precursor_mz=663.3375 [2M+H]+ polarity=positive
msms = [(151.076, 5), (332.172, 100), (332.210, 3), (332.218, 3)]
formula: C16H21N5O3
smiles: COc1cccc(CNC(=O)C2Cn3c(C)nnc3CN2)c1OC
instrument: Bruker timsTOF Pro 2
collision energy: 40 eV
ccs: 244.6
